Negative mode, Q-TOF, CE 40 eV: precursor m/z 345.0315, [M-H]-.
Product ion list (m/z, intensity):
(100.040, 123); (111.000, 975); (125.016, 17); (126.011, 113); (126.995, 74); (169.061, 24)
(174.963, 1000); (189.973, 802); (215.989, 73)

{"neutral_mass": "346.0390", "precursor_ion": "C13H14ClN2O5S-", "fragments": "215.989 C8H7ClNO2S-; 189.973 C6H5ClNO2S-; 174.963 C6H4ClO2S-; 111.000 C6H4Cl-; 100.040 C4H6NO2-", "formula": "C13H15ClN2O5S", "rdbe": "7", "groups": "carboxylic acid, amide, sulfonamide, benzene ring, aryl chloride", "smiles": "CC(NS(=O)(=O)c1ccc(Cl)cc1)C(=O)NC1(C(=O)O)CC1", "name": "1-[2-(4-chlorobenzenesulfonamido)propanamido]cyclopropane-1-carboxylic acid"}
